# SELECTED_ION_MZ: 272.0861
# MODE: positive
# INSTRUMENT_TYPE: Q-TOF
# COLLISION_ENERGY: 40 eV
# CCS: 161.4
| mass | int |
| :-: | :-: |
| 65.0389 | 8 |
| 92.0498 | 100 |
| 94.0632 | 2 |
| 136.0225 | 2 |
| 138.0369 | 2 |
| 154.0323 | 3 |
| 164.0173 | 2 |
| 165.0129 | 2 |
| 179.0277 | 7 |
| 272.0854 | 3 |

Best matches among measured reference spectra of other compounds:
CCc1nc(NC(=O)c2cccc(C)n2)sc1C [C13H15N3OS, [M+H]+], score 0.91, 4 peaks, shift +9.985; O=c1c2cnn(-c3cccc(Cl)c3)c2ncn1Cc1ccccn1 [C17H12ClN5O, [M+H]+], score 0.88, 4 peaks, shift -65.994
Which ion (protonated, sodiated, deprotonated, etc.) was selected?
[M+H]+
Which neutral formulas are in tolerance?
C14H13N3OS (+3.3 ppm), C16H11F2NO (-7.6 ppm), C9H13F4N3S (+8.1 ppm), C16H14ClNO (+9.0 ppm); 27 CHNOPSFCl formulas within 10 ppm
What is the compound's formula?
C14H13N3OS
Q: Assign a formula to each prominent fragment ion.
179.0277 C8H7N2OS+, 92.0498 C6H6N+
Functional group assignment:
pyridine; thiophene; pyrimidine
Assigned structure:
s1c(CC)cc2c(=O)n(Cc3ccccn3)cnc12
Assigned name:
6-ethyl-3-[(pyridin-2-yl)methyl]-3H,4H-thieno[2,3-d]pyrimidin-4-one
